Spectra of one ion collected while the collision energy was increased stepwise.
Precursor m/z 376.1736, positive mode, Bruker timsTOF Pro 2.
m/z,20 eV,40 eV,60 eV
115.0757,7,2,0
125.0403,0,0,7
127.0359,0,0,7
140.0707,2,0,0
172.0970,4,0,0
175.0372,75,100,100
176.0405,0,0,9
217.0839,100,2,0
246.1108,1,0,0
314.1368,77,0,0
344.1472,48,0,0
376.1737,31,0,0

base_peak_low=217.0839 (C11H12F3O+); base_peak_high=175.0372 (C8H6F3O+)
1. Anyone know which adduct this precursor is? [M+H]+
2. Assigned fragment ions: 344.1472 C17H21F3NO3+, 314.1368 C16H19F3NO2+, 217.0839 C11H12F3O+, 175.0372 C8H6F3O+
3. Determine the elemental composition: C18H24F3NO4
4. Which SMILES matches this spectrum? COC1(C(=O)NCc2ccc(OC(C)C)cc2C(F)(F)F)CCOCC1
